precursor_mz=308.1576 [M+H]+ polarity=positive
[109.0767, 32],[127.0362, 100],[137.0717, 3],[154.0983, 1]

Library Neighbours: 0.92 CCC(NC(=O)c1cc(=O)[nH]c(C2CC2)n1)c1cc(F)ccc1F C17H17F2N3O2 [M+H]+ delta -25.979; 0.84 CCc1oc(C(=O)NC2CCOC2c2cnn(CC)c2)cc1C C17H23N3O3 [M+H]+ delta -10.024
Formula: C16H19F2N3O
Smiles: CCC(NC(=O)Cc1c(C)n[nH]c1C)c1cc(F)ccc1F
Instrument: Bruker timsTOF Pro 2
Collision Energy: 40 eV
Ccs: 179.9
